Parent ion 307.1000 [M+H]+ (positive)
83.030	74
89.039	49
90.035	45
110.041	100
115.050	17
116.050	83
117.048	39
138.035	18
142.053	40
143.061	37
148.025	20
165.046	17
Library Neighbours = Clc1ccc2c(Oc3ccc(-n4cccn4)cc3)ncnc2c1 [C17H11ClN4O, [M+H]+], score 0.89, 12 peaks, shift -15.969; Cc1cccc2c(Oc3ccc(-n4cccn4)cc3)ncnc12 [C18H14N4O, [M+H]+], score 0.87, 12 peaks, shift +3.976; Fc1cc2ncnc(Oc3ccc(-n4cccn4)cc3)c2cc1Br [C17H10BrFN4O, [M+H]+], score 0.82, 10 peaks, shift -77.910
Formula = C17H11FN4O
Fragments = 165.046 C8H6FN2O+, 143.061 C9H7N2+, 142.053 C9H6N2+
Smiles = Fc1ccc2ncnc(Oc3ccc(-n4cccn4)cc3)c2c1
Instrument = Bruker timsTOF Pro 2
Collision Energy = 60 eV
Ccs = 175.1
